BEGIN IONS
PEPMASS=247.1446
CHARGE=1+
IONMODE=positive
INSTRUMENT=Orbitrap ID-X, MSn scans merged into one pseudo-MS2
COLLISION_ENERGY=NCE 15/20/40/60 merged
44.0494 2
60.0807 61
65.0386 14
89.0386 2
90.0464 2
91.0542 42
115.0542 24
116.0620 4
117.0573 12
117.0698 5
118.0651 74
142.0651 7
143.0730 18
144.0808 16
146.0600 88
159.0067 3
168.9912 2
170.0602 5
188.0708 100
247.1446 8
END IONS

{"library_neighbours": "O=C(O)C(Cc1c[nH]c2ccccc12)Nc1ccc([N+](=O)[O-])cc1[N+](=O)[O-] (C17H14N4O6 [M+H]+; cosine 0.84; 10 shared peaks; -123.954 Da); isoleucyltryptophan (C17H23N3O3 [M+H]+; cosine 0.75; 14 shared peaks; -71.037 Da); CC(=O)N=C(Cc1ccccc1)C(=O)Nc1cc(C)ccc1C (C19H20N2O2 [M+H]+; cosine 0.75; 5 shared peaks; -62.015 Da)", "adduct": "[M]+", "formula": "C14H19N2O2+", "groups": "carboxylic acid; quaternary ammonium; benzene ring; indole", "name": "Hypaphorine", "smiles": "C[N+](C)(C)C(Cc1c[nH]c2ccccc12)C(=O)O"}
